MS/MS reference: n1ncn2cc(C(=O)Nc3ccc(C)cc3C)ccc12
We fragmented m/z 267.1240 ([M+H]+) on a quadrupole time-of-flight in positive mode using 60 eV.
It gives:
strong (>30%): 77.039 92.037 93.045 118.040 119.048
medium (5-30%): 66.034 78.034 91.054 103.054 120.056 120.081 143.073
